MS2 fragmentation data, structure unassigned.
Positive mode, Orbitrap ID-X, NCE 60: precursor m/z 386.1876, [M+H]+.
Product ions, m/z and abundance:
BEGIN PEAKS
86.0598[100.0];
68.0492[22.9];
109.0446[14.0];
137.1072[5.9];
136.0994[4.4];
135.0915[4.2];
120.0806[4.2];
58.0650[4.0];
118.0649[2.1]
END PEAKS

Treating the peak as [M+H]+ leaves a neutral of 386.1876 - 1.0073 = 385.1803 Da.
Mass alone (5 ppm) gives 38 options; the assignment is C21H24FN3O3, error +0.4 ppm, RDBE 11.
My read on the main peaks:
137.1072 C8H13N2+, loss of C13H12FNO3
136.0994 C8H12N2+, loss of C13H13FNO3
109.0446 C7H6F+, loss of C14H19N3O3; fluorobenzyl
86.0598 C4H8NO+, loss of C17H17FN2O2
68.0492 C4H6N+, loss of C17H19FN2O3
Likely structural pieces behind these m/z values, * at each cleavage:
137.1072 *NCc1ccncc1CC
136.0994 *NCc1ccncc1CC
109.0446 *Cc1ccccc1F
86.0598 *C1CC(O)CN1*
Our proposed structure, C1(O)CC(C(=O)NCc2ccncc2CC)N(C(=O)Cc2ccccc2F)C1, matches the formula C21H24FN3O3.
